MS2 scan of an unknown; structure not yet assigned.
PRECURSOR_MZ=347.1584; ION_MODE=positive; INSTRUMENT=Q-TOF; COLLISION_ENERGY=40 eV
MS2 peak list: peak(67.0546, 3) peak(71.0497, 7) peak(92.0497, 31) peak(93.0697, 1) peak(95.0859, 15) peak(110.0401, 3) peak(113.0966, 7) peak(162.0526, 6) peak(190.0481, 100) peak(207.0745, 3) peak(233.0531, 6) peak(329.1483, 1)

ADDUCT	[M+H]+
FORMULA	C16H21F3N2O3
SMILES	CCC1OCCCC1C(=O)NCc1cccnc1OCC(F)(F)F
NAME	2-ethyl-N-{[2-(2,2,2-trifluoroethoxy)pyridin-3-yl]methyl}oxane-3-carboxamide
